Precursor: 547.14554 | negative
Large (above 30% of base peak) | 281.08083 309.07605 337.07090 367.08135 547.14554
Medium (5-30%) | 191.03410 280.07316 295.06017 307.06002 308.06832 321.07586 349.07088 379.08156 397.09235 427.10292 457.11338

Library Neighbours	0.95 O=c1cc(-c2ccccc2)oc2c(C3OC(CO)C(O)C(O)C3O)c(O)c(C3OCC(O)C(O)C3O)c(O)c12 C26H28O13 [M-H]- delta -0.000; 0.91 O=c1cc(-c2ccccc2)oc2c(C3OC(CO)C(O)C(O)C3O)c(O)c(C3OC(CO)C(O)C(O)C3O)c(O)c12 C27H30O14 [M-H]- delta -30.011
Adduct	[M-H]-
Formula	C26H28O13
Fragments	427.10292 C22H19O9-; 367.08135 C20H15O7-; 337.07090 C19H13O6-; 309.07605 C18H13O5-; 281.08083 C17H13O4-
Class	Flavonoid glycosides
Np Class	Shikimates and Phenylpropanoids / Flavonoids / Flavones
Name	Chrysin 6-C-glucoside 8-C-arabinoside
Smiles	c1(-c2ccccc2)cc(=O)c2c(O)c(C3OC(CO)C(O)C(O)C3O)c(O)c(C3OCC(O)C(O)C3O)c2o1
Reported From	Scutellaria baicalensis
Instrument	Orbitrap ID-X
Collision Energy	stepped or merged NCE 20/45/60
